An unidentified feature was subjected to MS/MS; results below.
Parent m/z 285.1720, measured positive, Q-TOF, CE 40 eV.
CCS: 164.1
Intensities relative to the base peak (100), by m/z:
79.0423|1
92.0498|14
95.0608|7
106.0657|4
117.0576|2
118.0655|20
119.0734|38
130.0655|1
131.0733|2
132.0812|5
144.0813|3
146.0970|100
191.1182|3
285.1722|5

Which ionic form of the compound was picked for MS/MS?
[M+H]+
From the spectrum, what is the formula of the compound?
C16H20N4O
Structure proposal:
O=C(NCCc1cn[nH]c1)C1(c2cccnc2)CCCC1
